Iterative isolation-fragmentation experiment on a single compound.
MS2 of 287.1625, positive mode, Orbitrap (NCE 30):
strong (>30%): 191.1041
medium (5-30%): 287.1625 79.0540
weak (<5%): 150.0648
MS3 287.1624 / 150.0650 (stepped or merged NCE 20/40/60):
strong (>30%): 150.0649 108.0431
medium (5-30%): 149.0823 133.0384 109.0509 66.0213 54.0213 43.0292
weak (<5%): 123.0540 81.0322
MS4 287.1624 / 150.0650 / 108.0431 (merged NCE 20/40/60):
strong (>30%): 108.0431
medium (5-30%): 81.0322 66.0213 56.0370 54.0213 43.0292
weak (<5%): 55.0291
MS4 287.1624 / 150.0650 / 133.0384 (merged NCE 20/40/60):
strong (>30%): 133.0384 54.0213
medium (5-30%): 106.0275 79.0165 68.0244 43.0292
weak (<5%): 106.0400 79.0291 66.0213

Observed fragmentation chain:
C14H19N6O+, minus C9H13O gives C5H6N6+, minus CH2N2 gives C4H4N4+
C14H19N6O+, minus C9H13O gives C5H6N6+, minus H3N gives C5H3N5+
adduct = [M+H]+
formula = C14H18N6O
class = Nucleosides, nucleotides, and analogues > Nucleoside and nucleotide analogues > Cyclopentyl nucleosides
name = abacavir
smiles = Nc1nc(NC2CC2)c2ncn(C3C=CC(CO)C3)c2n1
